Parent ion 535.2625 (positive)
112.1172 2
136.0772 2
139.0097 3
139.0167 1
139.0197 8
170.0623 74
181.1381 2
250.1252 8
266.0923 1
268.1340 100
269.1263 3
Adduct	[2M+H]+
Formula	C14H18FNO3
Smiles	CN(C(=O)c1ccc(O)cc1F)C1CCC(O)CC1
Name	2-fluoro-4-hydroxy-N-methyl-N-[(1r,4r)-4-hydroxycyclohexyl]benzamide
Instrument	Bruker timsTOF Pro 2
Collision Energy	40 eV
Ccs	225.8
